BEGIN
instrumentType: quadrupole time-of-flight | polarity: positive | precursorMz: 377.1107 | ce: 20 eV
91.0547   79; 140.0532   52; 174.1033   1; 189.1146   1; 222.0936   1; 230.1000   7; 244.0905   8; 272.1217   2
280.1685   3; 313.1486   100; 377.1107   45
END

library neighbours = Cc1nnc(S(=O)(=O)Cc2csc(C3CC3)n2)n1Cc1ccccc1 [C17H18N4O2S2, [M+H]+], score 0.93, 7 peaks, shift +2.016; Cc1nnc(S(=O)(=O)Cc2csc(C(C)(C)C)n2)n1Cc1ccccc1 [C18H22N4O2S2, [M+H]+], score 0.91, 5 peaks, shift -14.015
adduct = [M+H]+
formula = C17H20N4O2S2
diagnostic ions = 91.0547 = benzyl/tropylium
smiles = CCCc1nc(CS(=O)(=O)c2nnc(C)n2Cc2ccccc2)cs1
